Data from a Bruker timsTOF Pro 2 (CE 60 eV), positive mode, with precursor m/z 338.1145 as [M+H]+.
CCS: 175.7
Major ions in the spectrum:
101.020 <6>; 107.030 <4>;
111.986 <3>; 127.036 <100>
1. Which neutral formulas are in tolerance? C8H22ClFN5O4P (-2.9 ppm), C16H17F2N3OS (+3.5 ppm), C11H23F3NO3PS (-4.8 ppm), C10H20Cl2F3N5 (+7.2 ppm), C11H20FN5O2S2 (+8.8 ppm); 70 CHNOPSFCl formulas within 10 ppm
2. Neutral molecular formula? C16H17F2N3OS
3. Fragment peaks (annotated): 127.036 C7H5F2+
4. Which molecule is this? N-{1-[(3,4-difluorophenyl)methyl]piperidin-4-yl}-1,3-thiazole-4-carboxamide
5. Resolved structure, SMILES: O=C(NC1CCN(Cc2ccc(F)c(F)c2)CC1)c1cscn1
